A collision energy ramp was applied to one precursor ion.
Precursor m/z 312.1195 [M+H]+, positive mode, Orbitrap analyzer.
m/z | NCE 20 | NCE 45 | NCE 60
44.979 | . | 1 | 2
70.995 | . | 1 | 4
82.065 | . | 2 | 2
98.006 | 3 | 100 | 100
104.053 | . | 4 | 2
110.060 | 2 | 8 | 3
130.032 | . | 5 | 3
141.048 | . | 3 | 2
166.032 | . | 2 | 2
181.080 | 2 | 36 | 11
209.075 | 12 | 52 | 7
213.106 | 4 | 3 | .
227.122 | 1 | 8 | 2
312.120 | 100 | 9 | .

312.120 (C14H22N3OS2+) dominates at low energy and 98.006 (C4H4NS+) at high energy.
1. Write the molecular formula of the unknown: C14H21N3OS2
2. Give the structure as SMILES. O=C(C1CCCN(Cc2cncs2)C1)N1CCSCC1
